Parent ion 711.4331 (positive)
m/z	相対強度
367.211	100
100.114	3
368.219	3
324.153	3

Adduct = [2M+Na]+
Formula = C19H28N4O2
Precursor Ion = C38H56N8NaO4+
Smiles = c1ccc2c(c1)[nH]c(=O)n2C1CCN(C(=O)C(C(C)C)N(C)C)CC1
Instrument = Bruker timsTOF Pro 2
Collision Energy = 60 eV
Ccs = 265.8
